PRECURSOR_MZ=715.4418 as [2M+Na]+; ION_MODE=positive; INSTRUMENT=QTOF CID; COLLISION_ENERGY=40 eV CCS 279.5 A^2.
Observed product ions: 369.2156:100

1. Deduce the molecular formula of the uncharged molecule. C20H30N2O3
2. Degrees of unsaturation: 7
